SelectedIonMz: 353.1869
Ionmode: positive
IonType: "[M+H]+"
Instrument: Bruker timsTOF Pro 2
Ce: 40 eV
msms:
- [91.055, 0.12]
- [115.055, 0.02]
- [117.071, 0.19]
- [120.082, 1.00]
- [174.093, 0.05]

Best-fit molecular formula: C21H24N2O3
Can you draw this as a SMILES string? Cc1ccc(N2CC(C(=O)NCC(CO)c3ccccc3)CC2=O)cc1
